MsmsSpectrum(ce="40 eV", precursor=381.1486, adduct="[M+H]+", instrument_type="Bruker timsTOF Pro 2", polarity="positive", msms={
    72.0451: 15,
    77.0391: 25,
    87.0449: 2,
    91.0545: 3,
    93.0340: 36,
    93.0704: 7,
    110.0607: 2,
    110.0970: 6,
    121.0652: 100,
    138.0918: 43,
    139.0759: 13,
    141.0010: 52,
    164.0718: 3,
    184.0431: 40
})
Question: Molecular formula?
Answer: C18H24N2O5S
Question: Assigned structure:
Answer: COC(=O)C1C2CCC(C2)C1NC(=O)C(C)NS(=O)(=O)c1ccccc1
